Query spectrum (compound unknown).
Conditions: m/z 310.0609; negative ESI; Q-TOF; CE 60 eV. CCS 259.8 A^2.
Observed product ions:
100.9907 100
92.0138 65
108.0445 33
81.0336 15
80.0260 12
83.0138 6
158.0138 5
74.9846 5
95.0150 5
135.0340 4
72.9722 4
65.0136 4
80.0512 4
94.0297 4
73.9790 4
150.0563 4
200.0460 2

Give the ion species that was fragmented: [M-H]-
Give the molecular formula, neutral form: C13H14ClN3O4
Connectivity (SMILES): COC(=O)c1cc(CN(C)C(=O)c2[nH]ncc2Cl)oc1C
